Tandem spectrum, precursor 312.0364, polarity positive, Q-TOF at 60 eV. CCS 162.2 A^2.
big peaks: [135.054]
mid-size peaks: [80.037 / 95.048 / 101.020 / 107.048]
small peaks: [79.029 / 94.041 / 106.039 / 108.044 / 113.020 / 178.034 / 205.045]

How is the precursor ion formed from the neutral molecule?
[M+H]+
Empirical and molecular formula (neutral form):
C11H7F2N5O2S
Groups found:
sulfonamide, benzene ring, pyrimidine, aryl fluoride
Structure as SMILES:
O=S(=O)(Nc1nc2ncccn2n1)c1cc(F)cc(F)c1
